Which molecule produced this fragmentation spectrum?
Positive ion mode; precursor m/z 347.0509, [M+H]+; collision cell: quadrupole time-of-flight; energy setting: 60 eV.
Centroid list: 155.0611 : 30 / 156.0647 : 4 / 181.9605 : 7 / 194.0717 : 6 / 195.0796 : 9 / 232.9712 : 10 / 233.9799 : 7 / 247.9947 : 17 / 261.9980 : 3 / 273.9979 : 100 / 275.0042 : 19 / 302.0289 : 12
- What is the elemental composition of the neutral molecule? C15H15BrN4O
- What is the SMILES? NC(=O)C1CCCN1c1ccnc(-c2ccc(Br)cc2)n1
